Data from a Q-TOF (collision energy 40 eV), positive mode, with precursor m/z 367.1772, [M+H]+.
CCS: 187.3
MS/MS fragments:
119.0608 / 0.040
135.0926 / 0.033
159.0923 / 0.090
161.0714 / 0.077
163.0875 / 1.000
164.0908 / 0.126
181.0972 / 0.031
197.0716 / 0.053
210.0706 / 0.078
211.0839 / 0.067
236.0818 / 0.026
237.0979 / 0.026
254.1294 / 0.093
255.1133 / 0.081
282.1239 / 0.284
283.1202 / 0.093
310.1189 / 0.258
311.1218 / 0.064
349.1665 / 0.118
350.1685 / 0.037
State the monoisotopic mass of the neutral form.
366.1692
Formula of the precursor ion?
C20H23N4O3+
What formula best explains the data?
C20H22N4O3
Notes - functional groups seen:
amide, aniline nitrogen, benzene ring, pyridine, morpholine
Write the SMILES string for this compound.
O=C(NC1CC1)c1cccc(NC(=O)c2cc(N3CCOCC3)ccn2)c1
